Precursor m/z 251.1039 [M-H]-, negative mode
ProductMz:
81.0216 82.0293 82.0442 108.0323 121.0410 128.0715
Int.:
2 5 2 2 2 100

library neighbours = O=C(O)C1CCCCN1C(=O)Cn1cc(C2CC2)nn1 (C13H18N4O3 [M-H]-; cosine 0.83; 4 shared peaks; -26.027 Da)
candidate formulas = C12H16N2O4 (+0.7 ppm), C7H17ClN6O2 (+4.1 ppm), C15H15F3 (-5.6 ppm), C13H17FN2S (+6.1 ppm), C10H13FN6O (-9.2 ppm); 14 CHNOPSFCl formulas within 10 ppm
formula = C12H16N2O4
fragments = 128.0715 C6H10NO2-; 82.0293 C4H4NO-
rdbe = 6
smiles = Cc1cc(CC(=O)N2CCCCC2C(=O)O)no1
instrument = Bruker timsTOF Pro 2
collision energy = 60 eV
ccs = 160.0
